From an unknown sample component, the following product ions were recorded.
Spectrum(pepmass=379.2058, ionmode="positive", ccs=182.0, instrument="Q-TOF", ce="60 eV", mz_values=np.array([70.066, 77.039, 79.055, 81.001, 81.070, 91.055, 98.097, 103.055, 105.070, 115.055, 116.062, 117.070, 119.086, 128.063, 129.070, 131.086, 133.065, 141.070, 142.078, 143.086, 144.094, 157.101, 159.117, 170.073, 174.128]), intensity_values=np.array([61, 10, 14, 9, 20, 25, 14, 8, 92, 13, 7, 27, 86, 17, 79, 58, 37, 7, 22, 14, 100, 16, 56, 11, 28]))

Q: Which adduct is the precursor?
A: [M+H]+
Q: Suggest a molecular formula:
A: C20H30N2O3S
Q: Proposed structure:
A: Cc1cccc(C)c1C1CCCN1C(=O)NCC1(S(C)(=O)=O)CCCC1
